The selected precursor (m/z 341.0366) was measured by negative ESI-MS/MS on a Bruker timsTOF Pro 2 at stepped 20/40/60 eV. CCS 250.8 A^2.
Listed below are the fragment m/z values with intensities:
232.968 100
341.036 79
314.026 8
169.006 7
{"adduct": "[M-H]-", "neutral_mass": "342.0441", "candidate_formulas": "C12H17ClF2N2OS2 (0.0 ppm), C14H15ClN2O4S (-0.7 ppm), C7H15Cl2F3N6S (+9.0 ppm); 129 CHNOPSFCl formulas within 10 ppm", "formula": "C14H15ClN2O4S", "fragments": "314.026 C13H13ClNO4S-; 232.968 C8H6ClO4S-; 169.006 C8H6ClO2-", "rdbe": "8", "smiles": "CC1(C)CC1(C#N)NS(=O)(=O)c1cc2c(cc1Cl)OCCO2"}
